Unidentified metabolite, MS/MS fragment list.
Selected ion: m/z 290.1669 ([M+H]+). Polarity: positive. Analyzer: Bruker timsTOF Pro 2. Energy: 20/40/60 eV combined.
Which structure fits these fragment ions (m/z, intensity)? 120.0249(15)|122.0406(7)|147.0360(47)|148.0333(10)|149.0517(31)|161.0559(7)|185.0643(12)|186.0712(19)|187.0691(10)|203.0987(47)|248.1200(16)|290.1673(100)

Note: [M+H]+ assumed; M = 290.1669 - 1.0073 = 289.1596 Da.
13 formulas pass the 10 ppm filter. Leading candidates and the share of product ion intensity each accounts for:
C8H22ClF2N7 +1.0 ppm, 12%
C16H20FN3O +2.0 ppm, 79%
C9H17F2N9 +7.4 ppm, 30%
C11H23N5O2S +8.2 ppm, 35%
The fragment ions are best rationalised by C16H20FN3O (delta +2.0 ppm, RDBE 8).
Identify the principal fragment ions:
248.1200 C13H15FN3O+, loss of C3H6
203.0987 C12H12FN2+, loss of morpholine (C4H9NO)
186.0712 C12H9FN+, loss of C4H12N2O
149.0517 C8H6FN2+, loss of C8H15NO
147.0360 C8H4FN2+, loss of C8H17NO
Substructures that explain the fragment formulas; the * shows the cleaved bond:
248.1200 *C(CN(*)c1ccc(F)cc1C#N)N1CCOCC1
203.0987 *C1CN(c2ccc(F)cc2C#N)CC1C
Matched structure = 5-fluoro-2-[3-methyl-4-(morpholin-4-yl)pyrrolidin-1-yl]benzonitrile, C16H20FN3O, CC1CN(c2ccc(F)cc2C#N)CC1N1CCOCC1
